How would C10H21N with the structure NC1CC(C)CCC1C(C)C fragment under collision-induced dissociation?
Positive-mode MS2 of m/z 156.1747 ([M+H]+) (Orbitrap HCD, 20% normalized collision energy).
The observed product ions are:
55.0540 (0.14)[C4H7+] 57.0696 (0.25)[C4H9+] 69.0695 (0.17)[C5H9+] 81.0695 (0.05)[C6H9+] 83.0851 (1.00)[C6H11+] 97.1008 (0.12)[C7H13+] 139.1478 (0.04)[C10H19+] 156.1743 (0.05)[C10H22N+]
